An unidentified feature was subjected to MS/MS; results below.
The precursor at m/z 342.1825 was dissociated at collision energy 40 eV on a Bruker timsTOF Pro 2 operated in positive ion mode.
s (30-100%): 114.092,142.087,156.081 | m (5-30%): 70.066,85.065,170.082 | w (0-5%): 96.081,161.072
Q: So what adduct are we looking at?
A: [M+H]+
Q: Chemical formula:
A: C19H23N3O3
Q: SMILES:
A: O=C(CN1CCCCC(O)C1=O)NCCc1cccc2cccnc12
Q: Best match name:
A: 2-(3-hydroxy-2-oxoazepan-1-yl)-N-[2-(quinolin-8-yl)ethyl]acetamide
